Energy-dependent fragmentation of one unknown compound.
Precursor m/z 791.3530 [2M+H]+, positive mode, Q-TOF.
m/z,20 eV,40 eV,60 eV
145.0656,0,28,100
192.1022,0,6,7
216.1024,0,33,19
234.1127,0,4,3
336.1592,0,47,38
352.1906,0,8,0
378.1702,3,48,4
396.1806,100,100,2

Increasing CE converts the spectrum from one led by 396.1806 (C23H26NO5+) to one led by 145.0656 (C10H9O+).
- Major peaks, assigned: 396.1806 C23H26NO5+; 378.1702 C23H24NO4+; 336.1592 C21H22NO3+; 216.1024 C13H14NO2+; 145.0656 C10H9O+
- Elemental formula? C23H25NO5
- Structure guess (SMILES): COc1cc2c(cc1OC)C(CC(=O)O)N(C(=O)c1ccc3c(c1)CCC3)CC2
